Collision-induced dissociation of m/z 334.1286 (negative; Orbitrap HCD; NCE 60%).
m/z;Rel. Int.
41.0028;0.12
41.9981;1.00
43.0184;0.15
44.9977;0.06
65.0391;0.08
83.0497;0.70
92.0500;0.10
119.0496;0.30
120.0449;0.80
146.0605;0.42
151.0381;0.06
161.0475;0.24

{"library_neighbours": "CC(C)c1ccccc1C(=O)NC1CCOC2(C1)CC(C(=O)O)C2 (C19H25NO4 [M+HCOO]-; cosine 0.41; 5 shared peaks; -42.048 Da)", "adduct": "[M+HCOO]-", "formula": "C16H19NO4", "precursor_ion": "C17H20NO6-", "fragments": "161.0475 C9H7NO2-, 146.0605 C9H8NO-, 120.0449 C7H6NO-, 92.0500 C6H6N-, 83.0497 C5H7O-, 43.0184 C2H3O-, 41.9981 CNO-, 41.0028 C2HO-", "diagnostic_ions": "41.9981 = cyanate", "smiles": "CCOC1CC2(C1)CC2NC(=O)c1cccc(C(=O)O)c1"}
